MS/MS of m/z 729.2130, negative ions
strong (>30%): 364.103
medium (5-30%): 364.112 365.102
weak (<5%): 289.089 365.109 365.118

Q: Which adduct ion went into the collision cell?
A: [2M-H]-
Q: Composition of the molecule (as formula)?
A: C18H20FNO4S
Q: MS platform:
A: Bruker timsTOF Pro 2
Q: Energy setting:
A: 20 eV
Q: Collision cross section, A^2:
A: 273.0
